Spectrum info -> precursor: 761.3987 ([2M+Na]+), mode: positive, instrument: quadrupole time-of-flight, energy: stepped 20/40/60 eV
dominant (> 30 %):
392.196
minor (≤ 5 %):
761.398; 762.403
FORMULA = C21H27N3O3
